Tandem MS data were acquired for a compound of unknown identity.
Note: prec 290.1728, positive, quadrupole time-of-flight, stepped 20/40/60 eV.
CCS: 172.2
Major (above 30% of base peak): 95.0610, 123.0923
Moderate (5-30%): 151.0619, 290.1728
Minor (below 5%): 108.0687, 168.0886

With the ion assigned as [M+H]+, the free molecule has mass 290.1728 - 1.0073 = 289.1655.
There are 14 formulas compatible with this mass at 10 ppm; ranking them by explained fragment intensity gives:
C13H19N7O +1.4 ppm, 100%
C13H27N3S2 +3.1 ppm, 100%
C10H20FN7O2 -2.5 ppm, 96%
Tied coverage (C13H19N7O / C13H27N3S2). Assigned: C13H19N7O | +1.4 ppm | RDBE 8
Annotated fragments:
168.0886 C6H10N5O+, loss of C7H10N2
151.0619 C6H7N4O+, loss of C7H13N3
123.0923 C7H11N2+, loss of C6H9N5O
95.0610 C5H7N2+, loss of C8H13N5O
The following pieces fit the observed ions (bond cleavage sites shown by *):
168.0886 *NC(=O)c1nc2n(n1)CCCN2
151.0619 *C(=O)c1nc2n(n1)CCCN2
123.0923 *C(C)c1nccn1CC
95.0610 *c1nccn1CC
The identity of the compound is CCn1ccnc1C(C)NC(=O)c1nc2n(n1)CCCN2, formula C13H19N7O.
